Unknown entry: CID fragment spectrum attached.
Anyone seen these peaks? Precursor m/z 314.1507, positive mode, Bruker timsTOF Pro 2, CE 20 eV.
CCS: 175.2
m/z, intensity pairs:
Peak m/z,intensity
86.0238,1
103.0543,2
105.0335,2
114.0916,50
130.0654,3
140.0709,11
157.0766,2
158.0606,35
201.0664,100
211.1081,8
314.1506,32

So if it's [M+H]+, the molecule itself is 314.1507 - 1.0073 = 313.1434 Da.
Exam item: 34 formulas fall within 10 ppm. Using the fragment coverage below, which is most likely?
C10H19N9OS +0.3 ppm, 99%
C8H21FN7O3P +2.1 ppm, 98%
C17H19N3O3 +2.5 ppm, 100%
C8H24N7O2PS -5.0 ppm, 98%
C10H16FN9O2 +7.4 ppm, 96%
Equal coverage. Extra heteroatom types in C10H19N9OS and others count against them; C17H19N3O3 stands (+2.5 ppm, RDBE 10).
The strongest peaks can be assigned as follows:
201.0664 C11H9N2O2+, loss of C6H11NO
158.0606 C10H8NO+, loss of C7H12N2O2
140.0709 C7H10NO2+, loss of C10H10N2O
130.0654 C9H8N+, loss of C8H12N2O3
114.0916 C6H12NO+, loss of C11H8N2O2
Which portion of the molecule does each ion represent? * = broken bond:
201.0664 *C(=O)NCc1coc(-c2ccccc2)n1
158.0606 *Cc1coc(-c2ccccc2)n1
140.0709 *C(=O)N1C2CCC1COC2
114.0916 *N1C2CCC1COC2
Top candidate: N-[(2-phenyl-1,3-oxazol-4-yl)methyl]-3-oxa-8-azabicyclo[3.2.1]octane-8-carboxamide, C17H19N3O3, SMILES O=C(NCc1coc(-c2ccccc2)n1)N1C2CCC1COC2
